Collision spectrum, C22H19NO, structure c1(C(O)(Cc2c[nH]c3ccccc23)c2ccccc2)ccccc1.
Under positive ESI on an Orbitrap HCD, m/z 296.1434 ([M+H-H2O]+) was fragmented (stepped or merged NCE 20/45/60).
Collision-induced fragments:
**+ 0-5%** 103.054 [C8H7+], 203.085 [C16H11+], 204.081, 205.089, 277.104, 279.117 [C22H15+], 280.112, 281.120, 294.129
**++ 5-30%** 91.054 [C7H7+], 179.085 [C14H11+], 191.085, 217.089 [C16H11N+], 218.096 [C16H12N+]
**+++ 30-100%** 178.078 [C14H10+], 296.143 [C22H18N+]
